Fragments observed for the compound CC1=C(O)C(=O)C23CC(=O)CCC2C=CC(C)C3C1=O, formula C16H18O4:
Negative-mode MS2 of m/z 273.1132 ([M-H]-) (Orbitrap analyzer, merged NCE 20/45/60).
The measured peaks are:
95.0501   23; 108.0216   64; 122.0373   24; 123.0451   502; 151.0399   203
245.1173   68; 273.1118   1000
